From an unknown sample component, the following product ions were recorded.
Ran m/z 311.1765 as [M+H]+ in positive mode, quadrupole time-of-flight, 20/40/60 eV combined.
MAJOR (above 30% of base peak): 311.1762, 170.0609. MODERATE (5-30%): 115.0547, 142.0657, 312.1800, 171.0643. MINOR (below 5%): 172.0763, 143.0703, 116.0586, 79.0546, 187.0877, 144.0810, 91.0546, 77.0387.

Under [M+H]+, neutral M equals 311.1765 - 1.0073 = 310.1692 Da.
25 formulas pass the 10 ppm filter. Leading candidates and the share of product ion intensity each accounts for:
C10H24FN6O2P +3.2 ppm, 48%
C19H22N2O2 +3.5 ppm, 83%
C9H20F2N8O2 +4.8 ppm, 63%
C14H23ClN6 +6.3 ppm, 64%
C12H19FN8O +8.5 ppm, 40%
The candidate C19H22N2O2 wins on explained fragment intensity; error +3.5 ppm, RDBE 10.
Taking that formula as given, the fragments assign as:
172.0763 C11H10NO+, loss of C8H13NO
170.0609 C11H8NO+, loss of C8H15NO
142.0657 C10H8N+, loss of C9H15NO2
With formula C19H22N2O2, the structure that explains the spectrum is Cc1c(C(=O)NC2CC3CC(CO)CC32)cnc2ccccc12.
